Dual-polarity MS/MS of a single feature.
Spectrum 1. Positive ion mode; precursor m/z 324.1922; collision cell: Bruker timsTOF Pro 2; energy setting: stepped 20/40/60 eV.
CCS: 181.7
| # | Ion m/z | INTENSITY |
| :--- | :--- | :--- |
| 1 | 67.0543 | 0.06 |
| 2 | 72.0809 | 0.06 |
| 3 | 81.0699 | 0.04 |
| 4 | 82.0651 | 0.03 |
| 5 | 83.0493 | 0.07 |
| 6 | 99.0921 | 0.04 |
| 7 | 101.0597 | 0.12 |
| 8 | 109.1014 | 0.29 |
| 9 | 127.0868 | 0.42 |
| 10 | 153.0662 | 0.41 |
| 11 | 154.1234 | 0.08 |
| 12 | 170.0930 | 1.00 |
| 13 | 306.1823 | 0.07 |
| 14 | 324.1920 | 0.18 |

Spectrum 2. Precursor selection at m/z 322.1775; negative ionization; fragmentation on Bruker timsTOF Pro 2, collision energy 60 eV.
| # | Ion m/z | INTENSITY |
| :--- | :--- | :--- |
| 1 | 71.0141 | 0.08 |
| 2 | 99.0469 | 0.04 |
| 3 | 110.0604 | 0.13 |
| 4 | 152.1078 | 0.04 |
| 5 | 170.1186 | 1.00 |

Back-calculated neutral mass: 323.1849 from 324.1922 as [M+H]+; 323.1848 from 322.1775 as [M-H]-.
Formula: C16H25N3O4. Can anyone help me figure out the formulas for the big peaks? from the [M-H]- precursor, 170.1186 C9H16NO2-, 152.1078 C9H14NO-, 110.0604 C6H8NO-, 99.0469 C5H7O2-, 71.0141 C3H3O2-. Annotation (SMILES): CC(C)c1cc(NC(=O)NC(C)C2CC(C(=O)O)C2(C)C)no1.
